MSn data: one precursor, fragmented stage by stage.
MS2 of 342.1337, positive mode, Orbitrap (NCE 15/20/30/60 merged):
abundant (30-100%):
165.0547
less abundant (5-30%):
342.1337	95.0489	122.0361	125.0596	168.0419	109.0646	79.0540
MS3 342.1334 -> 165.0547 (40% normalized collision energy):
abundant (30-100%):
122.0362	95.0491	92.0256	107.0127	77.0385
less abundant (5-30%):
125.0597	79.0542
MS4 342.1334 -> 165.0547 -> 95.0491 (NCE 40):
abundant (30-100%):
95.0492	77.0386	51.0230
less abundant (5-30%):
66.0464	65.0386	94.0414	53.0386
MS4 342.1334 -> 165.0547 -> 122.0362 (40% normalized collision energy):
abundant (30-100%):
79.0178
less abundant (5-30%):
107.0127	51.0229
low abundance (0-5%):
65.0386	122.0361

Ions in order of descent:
C19H20NO5+ -(C10H11NO2)-> C9H9O3+ -(C3H2O2)-> C6H7O+
C19H20NO5+ -(C10H11NO2)-> C9H9O3+ -(C2H3O)-> C7H6O2+
What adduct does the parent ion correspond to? [M+H]+. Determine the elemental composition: C19H19NO5. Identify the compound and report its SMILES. COc1ccc(OC)c(C(=O)N2CCc3c(cccc3C(=O)O)C2)c1. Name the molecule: 2-(2,5-dimethoxybenzoyl)-1,2,3,4-tetrahydroisoquinoline-5-carboxylic acid.
